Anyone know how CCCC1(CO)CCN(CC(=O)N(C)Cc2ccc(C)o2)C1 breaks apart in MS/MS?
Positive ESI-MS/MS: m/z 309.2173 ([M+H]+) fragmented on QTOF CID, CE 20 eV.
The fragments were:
strong (>30%): 95.0494 [C6H7O+] 156.1391 [C9H18NO+] 215.1762 [C11H23N2O2+] 309.2180 [C17H29N2O3+]
medium (5-30%): 213.1606 [C11H21N2O2+]
weak (<5%): 183.1498 [C10H19N2O+]
CCS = 176.8
